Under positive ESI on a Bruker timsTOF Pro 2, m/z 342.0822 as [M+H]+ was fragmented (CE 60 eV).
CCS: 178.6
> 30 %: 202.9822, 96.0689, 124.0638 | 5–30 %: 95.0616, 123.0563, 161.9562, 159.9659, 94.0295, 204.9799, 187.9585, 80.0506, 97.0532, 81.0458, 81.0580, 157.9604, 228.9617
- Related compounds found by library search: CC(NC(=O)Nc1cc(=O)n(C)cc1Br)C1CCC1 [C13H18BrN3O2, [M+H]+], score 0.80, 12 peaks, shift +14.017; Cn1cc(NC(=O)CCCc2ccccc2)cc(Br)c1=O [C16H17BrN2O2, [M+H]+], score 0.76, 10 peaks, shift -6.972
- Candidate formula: C14H20BrN3O2
- Anyone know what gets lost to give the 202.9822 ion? C8H13NO
- Substructures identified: urea; pyridine; aryl bromide
- Output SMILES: CC(C)C1(CNC(=O)Nc2cc(=O)n(C)cc2Br)CC1
- Identity: 1-(5-bromo-1-methyl-2-oxo-1,2-dihydropyridin-4-yl)-3-{[1-(propan-2-yl)cyclopropyl]methyl}urea
